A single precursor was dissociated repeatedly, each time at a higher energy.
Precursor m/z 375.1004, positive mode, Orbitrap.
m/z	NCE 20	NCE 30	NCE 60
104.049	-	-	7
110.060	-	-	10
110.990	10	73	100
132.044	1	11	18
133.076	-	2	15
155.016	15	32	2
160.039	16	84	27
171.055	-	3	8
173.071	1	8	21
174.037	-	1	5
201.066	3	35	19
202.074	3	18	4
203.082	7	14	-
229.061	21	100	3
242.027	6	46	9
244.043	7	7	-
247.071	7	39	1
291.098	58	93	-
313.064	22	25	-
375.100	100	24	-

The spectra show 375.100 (C18H19N2O5S+) as the strongest signal at low energy, with 110.990 (C5H3OS+) taking its place at high energy.
Which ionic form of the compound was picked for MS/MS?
[M+H]+
Product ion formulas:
313.064 C16H13N2O3S+; 291.098 C14H15N2O5+; 247.071 C12H11N2O4+; 242.027 C13H8NO2S+; 229.061 C12H9N2O3+; 203.082 C11H11N2O2+; 201.066 C11H9N2O2+; 173.071 C10H9N2O+
Empirical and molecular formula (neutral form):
C18H18N2O5S
Can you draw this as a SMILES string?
O=C(C1=C(O)C(=O)N(CCOCCO)C1c1ccccn1)c1cccs1
